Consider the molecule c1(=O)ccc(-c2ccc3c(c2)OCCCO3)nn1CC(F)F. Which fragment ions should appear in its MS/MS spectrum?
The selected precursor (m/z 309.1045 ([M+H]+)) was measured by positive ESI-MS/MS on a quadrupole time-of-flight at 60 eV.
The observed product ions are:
**major [30-100%]** 77.039 / 79.018 / 91.055 / 107.013 / 142.053 / 146.025 / 155.061 / 170.048
